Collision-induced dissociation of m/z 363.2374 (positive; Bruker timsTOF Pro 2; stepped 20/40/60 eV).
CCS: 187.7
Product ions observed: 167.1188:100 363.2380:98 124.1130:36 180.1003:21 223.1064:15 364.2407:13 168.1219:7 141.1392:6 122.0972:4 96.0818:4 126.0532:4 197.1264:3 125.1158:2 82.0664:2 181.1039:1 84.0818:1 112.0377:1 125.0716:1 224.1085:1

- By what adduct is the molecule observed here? [M+H]+
- Top-ranked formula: C17H29F3N4O
- Identify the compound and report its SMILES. O=C(NCC1CCN(CC(F)(F)F)CC1)NC1CCN(C2CC2)CC1
